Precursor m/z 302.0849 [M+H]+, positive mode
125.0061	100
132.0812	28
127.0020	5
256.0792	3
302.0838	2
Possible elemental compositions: C14H9F2N5O (+0.4 ppm), C16H15NO3S (+1.2 ppm), C9H21ClN3O2PS (-1.5 ppm), C13H16FNO4S (-2.6 ppm), C12H14F2N3O2P (-5.1 ppm); 45 CHNOPSFCl formulas within 10 ppm. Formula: C16H15NO3S. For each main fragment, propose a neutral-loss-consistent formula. 256.0792 C15H14NOS+; 132.0812 C9H10N+; 125.0061 C6H5OS+. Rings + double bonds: 10. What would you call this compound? 1-(5-methylthiophene-2-carbonyl)-1,2,3,4-tetrahydroquinoline-4-carboxylic acid. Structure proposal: Cc1ccc(C(=O)N2CCC(C(=O)O)c3ccccc32)s1. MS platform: Bruker timsTOF Pro 2. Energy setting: 20 eV. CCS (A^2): 163.2.
